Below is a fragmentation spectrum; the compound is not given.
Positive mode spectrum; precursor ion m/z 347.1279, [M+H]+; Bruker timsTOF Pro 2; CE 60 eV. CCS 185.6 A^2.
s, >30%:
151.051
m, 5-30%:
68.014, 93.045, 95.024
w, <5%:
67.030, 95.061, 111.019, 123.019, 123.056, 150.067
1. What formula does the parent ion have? C17H20ClN4O2+
2. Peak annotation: 151.051 C7H7N2O2+, 123.019 C5H3N2O2+, 95.024 C4H3N2O+, 93.045 C5H5N2+, 68.014 C3H2NO+
3. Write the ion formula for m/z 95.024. C4H3N2O+
4. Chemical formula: C17H19ClN4O2
5. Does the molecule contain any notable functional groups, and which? amide, aniline nitrogen, benzene ring, piperazine, pyrazole, aryl chloride
6. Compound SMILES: O=C(c1cc2n(n1)CCCO2)N1CCN(c2ccc(Cl)cc2)CC1
